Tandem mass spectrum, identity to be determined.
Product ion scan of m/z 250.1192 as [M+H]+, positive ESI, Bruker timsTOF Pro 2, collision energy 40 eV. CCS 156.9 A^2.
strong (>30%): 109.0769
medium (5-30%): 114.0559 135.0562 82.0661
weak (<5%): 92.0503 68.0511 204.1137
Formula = C12H15N3O3
Smiles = Cc1cncc(NC(=O)C2CCC(C(=O)O)N2)c1
